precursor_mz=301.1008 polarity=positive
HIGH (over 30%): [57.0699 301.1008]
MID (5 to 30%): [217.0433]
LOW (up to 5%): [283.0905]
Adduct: [M+H]+
Candidate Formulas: C8H18ClFN6OS (0.0 ppm), C10H15F3N2O5 (+0.7 ppm), C16H16N2O2S (+0.9 ppm), C11H17ClN6S (+3.8 ppm), C14H21O3PS (-4.6 ppm); 22 CHNOPSFCl formulas within 5 ppm
Formula: C16H16N2O2S
Precursor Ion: C16H17N2O2S+
Smiles: CC(C)(C)C(=O)Nc1nc(-c2cc3ccccc3o2)cs1
Instrument: Orbitrap ID-X
Collision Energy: NCE 20%
